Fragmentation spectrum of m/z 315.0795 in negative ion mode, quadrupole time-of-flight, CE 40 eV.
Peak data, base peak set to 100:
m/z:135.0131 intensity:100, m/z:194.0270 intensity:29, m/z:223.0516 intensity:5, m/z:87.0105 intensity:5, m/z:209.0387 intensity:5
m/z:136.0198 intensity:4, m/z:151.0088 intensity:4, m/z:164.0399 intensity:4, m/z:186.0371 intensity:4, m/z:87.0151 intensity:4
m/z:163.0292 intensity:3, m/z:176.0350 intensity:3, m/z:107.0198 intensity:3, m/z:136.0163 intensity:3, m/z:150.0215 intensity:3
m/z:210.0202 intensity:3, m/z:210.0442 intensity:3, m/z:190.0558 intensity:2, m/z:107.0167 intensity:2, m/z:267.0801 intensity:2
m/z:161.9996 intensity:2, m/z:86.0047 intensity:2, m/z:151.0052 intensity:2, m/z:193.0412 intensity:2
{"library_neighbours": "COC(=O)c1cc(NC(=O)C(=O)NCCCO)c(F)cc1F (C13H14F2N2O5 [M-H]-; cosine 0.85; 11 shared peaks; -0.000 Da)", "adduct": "[M-H]-", "neutral_mass": "316.0871", "formula": "C13H14F2N2O5", "smiles": "COC(=O)c1cc(NC(=O)C(=O)NCC(C)O)c(F)cc1F"}
